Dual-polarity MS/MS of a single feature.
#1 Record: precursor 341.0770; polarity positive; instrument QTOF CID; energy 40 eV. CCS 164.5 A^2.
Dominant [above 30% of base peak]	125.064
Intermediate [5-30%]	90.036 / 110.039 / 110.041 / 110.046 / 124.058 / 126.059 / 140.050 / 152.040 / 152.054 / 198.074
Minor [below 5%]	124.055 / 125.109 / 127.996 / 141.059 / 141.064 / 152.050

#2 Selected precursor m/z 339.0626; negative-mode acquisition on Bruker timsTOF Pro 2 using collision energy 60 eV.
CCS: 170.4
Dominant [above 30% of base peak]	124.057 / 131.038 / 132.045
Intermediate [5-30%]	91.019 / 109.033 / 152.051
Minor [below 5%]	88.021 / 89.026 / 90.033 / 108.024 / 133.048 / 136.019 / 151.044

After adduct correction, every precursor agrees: 340.0697 from 341.0770 as [M+H]+, 340.0699 from 339.0626 as [M-H]-.
1. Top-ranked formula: C15H14F2N2O3S
2. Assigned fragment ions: from the [M+H]+ precursor, 152.050 C8H7FNO+; 124.055 C7H7FN+; 110.039 C6H5FN+
3. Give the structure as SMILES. CC(=O)Nc1cc(S(=O)(=O)Nc2cc(F)ccc2C)ccc1F
4. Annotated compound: N-{2-fluoro-5-[(5-fluoro-2-methylphenyl)sulfamoyl]phenyl}acetamide
